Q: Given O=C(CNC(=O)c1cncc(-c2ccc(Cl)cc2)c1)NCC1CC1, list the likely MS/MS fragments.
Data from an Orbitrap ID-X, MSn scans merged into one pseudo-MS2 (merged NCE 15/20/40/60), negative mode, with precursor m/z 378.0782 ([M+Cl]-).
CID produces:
big peaks (> 30 %): m/z 153.067 [C7H9N2O2-]	342.101 [C18H17ClN3O2-]	378.078
mid-size peaks (5–30 %): m/z 41.998 [CNO-]	188.027 [C11H7ClN-]	245.048 [C13H10ClN2O-]
small peaks (≤ 5 %): m/z 125.072 [C6H9N2O-]	271.028 [C14H8ClN2O2-]
